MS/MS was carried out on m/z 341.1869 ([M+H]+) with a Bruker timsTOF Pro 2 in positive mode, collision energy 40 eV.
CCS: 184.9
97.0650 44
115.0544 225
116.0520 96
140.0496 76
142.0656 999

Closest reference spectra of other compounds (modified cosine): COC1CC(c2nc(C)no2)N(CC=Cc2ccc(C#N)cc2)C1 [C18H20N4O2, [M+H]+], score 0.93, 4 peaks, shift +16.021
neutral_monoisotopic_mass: 340.1787
Molecular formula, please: C20H24N2O3
Note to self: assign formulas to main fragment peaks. 142.0656 C10H8N+; 140.0496 C10H6N+; 115.0544 C9H7+; 97.0650 C6H9O+
Functional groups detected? amide, nitrile, benzene ring, morpholine
Which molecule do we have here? 4-(1-{2-methyl-1,9-dioxa-4-azaspiro[5.5]undecane-4-carbonyl}cyclopropyl)benzonitrile
Top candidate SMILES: C1C(C)OC2(CCOCC2)CN1C(=O)C1(c2ccc(C#N)cc2)CC1
